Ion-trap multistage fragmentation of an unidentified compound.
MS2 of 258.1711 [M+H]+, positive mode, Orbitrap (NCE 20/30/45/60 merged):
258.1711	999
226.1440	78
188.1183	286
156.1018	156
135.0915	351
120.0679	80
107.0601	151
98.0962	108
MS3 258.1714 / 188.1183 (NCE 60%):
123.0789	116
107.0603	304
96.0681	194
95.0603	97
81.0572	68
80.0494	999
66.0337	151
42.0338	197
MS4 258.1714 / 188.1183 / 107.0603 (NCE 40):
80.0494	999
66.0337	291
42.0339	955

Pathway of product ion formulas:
C14H20N5+, minus C3H6N2 gives C11H14N3+, minus C5H7N gives C6H7N2+
FORMULA: C14H19N5
SMILES: Cc1cnc(C)c(N2CCC(c3ncc[nH]3)CC2)n1
